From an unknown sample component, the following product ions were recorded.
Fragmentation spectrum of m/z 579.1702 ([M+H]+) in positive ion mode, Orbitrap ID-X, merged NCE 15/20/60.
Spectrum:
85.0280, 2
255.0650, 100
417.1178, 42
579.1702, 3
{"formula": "C27H30O14", "smiles": "O=c1cc(-c2ccccc2)oc2cc(OC3OC(COC4OC(CO)C(O)C(O)C4O)C(O)C(O)C3O)cc(O)c12", "name": "Chrysin 7-O-beta-gentiobioside"}
